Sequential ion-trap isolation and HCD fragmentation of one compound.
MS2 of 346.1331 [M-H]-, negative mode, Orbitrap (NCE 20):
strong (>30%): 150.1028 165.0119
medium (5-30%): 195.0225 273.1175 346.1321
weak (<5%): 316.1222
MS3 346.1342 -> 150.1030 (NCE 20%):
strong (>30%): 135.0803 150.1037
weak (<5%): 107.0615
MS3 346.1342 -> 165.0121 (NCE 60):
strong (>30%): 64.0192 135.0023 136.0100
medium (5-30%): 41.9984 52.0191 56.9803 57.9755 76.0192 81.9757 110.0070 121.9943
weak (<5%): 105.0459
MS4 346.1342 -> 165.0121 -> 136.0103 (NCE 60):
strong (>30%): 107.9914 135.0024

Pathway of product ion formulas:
C16H20N5O2S- -(C8H8N2O2S)-> C8H12N3-
C16H20N5O2S- -(C9H15N3O)-> C7H5N2OS- -(CHO)-> C6H4N2S-
Provide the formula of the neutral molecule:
C16H21N5O2S
Propose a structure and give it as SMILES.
Cc1ccc(NC(=O)NCc2nc3c(s2)COCC3)c(N(C)C)n1
